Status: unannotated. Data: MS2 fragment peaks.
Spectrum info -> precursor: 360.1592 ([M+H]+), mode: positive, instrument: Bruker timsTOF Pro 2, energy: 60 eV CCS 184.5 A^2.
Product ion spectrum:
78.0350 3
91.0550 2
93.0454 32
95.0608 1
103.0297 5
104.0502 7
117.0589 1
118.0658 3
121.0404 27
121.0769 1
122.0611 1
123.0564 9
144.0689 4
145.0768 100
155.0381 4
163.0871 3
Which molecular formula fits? C18H22ClN5O. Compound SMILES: CC(C)Nc1ncccc1C(=O)N1CCN(c2ccc(Cl)cn2)CC1.
